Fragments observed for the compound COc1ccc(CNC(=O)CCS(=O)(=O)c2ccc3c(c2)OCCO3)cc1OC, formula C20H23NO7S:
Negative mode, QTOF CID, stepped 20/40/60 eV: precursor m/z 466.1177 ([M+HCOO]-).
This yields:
- INTENSE, 30-100%: 420.111; 199.007
- MODERATE, 5-30%: 135.044
